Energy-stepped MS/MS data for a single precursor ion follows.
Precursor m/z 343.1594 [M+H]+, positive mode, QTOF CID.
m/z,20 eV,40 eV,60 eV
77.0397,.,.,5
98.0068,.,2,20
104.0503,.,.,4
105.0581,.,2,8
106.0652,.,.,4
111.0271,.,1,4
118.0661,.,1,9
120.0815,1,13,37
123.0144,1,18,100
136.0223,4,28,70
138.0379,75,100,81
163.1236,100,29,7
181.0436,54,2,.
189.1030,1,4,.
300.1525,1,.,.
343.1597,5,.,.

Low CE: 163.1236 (C10H15N2+) most intense. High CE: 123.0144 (C6H5NS+) most intense.
- What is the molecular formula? C18H22N4OS
- Please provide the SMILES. O=C(NC(c1nccs1)C1CC1)N1CCN(c2ccccc2)CC1
- Which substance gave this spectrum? N-[cyclopropyl(1,3-thiazol-2-yl)methyl]-4-phenylpiperazine-1-carboxamide
